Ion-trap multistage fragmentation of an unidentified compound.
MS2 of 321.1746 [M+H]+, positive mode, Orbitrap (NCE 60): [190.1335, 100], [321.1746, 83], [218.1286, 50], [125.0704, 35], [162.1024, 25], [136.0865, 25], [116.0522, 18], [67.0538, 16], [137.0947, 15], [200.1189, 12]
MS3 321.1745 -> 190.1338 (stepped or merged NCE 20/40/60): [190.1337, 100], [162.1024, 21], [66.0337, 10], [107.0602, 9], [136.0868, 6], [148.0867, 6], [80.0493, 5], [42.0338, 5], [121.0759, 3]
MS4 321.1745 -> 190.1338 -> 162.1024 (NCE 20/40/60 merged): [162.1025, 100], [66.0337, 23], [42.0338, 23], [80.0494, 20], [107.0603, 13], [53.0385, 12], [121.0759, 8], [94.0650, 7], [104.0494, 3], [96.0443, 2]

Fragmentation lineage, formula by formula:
C16H25N4OS+ -(C5H9NOS)-> C11H16N3+ -(C2H4)-> C9H12N3+
Formula: C16H24N4OS
Smiles: Cc1cc(N2CCCC(C(=O)N3CCSCC3)C2)nc(C)n1
